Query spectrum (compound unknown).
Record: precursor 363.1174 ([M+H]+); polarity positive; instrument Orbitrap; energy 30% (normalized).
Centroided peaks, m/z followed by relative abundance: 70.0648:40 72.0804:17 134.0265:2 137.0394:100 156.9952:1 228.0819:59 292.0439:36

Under [M+H]+, neutral M equals 363.1174 - 1.0073 = 362.1101 Da.
We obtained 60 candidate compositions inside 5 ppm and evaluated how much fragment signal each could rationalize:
C18H19FN2O3S +0.2 ppm, 100%
C16H13F3N6O -0.5 ppm, 99%
C11H19N6O6P -0.7 ppm, 99%
C12H20FN6O2PS +3.1 ppm, 100%
Equal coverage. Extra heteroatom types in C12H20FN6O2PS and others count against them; C18H19FN2O3S stands (+0.2 ppm, RDBE 10).
Formulas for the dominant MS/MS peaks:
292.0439 C14H11FNO3S+, loss of pyrrolidine (C4H9N)
228.0819 C14H11FNO+, loss of C4H9NO2S
137.0394 C8H6FO+, loss of C10H14N2O2S
72.0804 C4H10N+, loss of C14H10FNO3S
70.0648 C4H8N+, loss of C14H12FNO3S; pyrrolinium (proline/pyrrolidine immonium)
Structural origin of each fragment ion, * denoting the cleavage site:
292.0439 *S(=O)(=O)c1ccc(NC(=O)c2ccc(F)c(C)c2)cc1
228.0819 *c1ccc(NC(=O)c2ccc(F)c(C)c2)cc1
137.0394 *C(=O)c1ccc(F)c(C)c1
72.0804 *N1CCCC1
Conclusion: 4-fluoro-3-methyl-N-[4-(pyrrolidine-1-sulfonyl)phenyl]benzamide, C18H19FN2O3S, Cc1cc(C(=O)Nc2ccc(S(=O)(=O)N3CCCC3)cc2)ccc1F.
